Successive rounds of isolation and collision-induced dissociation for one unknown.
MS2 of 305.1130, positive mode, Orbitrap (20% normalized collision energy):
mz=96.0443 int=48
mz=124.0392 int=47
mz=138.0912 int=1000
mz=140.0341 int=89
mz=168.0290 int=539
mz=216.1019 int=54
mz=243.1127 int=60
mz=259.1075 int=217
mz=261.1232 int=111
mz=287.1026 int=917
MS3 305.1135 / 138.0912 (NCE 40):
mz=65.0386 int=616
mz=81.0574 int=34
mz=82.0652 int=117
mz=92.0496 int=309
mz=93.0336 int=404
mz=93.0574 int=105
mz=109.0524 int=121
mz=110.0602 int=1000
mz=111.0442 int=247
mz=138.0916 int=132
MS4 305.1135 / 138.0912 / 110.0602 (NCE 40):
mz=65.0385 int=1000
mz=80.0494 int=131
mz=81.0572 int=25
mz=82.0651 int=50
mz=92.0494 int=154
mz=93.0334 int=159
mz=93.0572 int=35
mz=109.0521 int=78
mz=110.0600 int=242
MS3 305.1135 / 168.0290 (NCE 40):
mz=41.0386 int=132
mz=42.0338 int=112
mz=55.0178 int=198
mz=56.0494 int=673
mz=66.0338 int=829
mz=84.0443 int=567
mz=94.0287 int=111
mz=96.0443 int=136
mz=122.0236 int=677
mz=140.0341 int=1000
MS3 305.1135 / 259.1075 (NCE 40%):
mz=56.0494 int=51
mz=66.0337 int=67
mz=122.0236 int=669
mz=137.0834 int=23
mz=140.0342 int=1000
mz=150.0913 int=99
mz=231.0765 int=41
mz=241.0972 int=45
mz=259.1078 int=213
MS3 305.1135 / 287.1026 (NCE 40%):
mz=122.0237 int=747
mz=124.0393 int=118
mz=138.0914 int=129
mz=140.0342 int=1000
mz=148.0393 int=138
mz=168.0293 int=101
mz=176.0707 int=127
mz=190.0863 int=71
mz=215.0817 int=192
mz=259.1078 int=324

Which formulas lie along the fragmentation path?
C15H17N2O5+, minus C7H5NO4 gives C8H12NO+, minus C2H4 gives C6H8NO+
C15H17N2O5+, minus C8H11NO gives C7H6NO4+
C15H17N2O5+, minus CH2O2 gives C14H15N2O3+
C15H17N2O5+, minus H2O gives C15H15N2O4+
State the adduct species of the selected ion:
[M+H]+
Chemical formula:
C15H16N2O5
Which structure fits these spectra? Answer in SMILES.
CCOc1ccc(NC(=O)CCc2ocnc2C(=O)O)cc1
